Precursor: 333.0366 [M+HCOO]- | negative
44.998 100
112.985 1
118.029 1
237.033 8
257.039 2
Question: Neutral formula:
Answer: C11H10F2N2O3S
Question: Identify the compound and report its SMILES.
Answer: c1cc(S(=O)(=O)N2CC(OC(F)F)C2)ccc1C#N
Question: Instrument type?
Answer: Orbitrap ID-X
Question: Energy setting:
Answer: NCE 20
